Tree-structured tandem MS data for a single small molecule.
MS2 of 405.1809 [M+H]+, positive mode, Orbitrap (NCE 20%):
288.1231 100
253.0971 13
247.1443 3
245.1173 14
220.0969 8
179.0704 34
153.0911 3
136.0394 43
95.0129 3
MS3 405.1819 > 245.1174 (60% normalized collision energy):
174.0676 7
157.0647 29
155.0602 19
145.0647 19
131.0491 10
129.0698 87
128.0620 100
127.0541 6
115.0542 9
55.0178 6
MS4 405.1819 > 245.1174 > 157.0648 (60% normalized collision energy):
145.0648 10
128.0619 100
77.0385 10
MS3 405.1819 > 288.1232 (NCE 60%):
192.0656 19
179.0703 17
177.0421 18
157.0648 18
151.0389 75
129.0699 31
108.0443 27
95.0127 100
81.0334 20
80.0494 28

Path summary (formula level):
C24H25N2O4+ -(C8H7N)-> C16H18NO4+
Based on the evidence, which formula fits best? C24H24N2O4. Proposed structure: c1c(C(CNC(=O)c2ccco2)c2c[nH]c3ccccc23)ccc(OCC)c1OC.
